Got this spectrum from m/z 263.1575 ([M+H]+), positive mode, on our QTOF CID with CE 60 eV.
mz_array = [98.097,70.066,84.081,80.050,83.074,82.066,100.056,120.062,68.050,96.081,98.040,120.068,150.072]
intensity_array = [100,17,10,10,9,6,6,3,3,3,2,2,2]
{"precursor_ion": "C12H21F2N2O2+", "fragments": "98.097 C6H12N+; 84.081 C5H10N+; 83.074 C5H9N+; 80.050 C5H6N+; 70.066 C4H8N+", "formula": "C12H20F2N2O2", "smiles": "CCN(CC(=O)N1CC(F)(F)CC1CO)C1CC1", "name": "2-[cyclopropyl(ethyl)amino]-1-[4,4-difluoro-2-(hydroxymethyl)pyrrolidin-1-yl]ethan-1-one"}
